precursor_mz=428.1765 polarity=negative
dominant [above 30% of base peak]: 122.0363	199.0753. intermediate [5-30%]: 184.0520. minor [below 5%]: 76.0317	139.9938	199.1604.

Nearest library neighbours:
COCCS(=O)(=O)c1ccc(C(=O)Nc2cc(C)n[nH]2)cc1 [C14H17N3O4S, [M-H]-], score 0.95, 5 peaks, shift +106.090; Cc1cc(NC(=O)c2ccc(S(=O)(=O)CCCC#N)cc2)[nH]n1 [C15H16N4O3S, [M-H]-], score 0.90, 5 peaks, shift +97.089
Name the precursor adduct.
[M-H]-
Neutral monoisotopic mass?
429.1835
Which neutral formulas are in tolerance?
C12H29FN9O3PS (+0.5 ppm), C21H27N5O3S (+0.7 ppm), C14H30ClFN7O3P (+4.1 ppm), C17H27N5O8 (-5.1 ppm), C16H24F5N5O3 (+9.0 ppm); 133 CHNOPSFCl formulas within 10 ppm
What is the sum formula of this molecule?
C21H27N5O3S
Deduced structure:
C1CCCCC1N(C)S(=O)(=O)c1ccc(C(=O)Nc2cc(C)nn2CCC#N)cc1
Instrument:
Bruker timsTOF Pro 2
Which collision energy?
60 eV
CCS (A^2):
211.9
